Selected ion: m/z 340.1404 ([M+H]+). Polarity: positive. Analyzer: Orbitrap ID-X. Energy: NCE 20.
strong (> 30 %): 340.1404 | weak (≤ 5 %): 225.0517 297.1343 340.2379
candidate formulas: C17H17N5O3 (0.0 ppm), C10H23ClN7O2P (-2.4 ppm), C14H24ClF2N3S (-4.8 ppm); 24 CHNOPSFCl formulas within 5 ppm
formula: C17H17N5O3
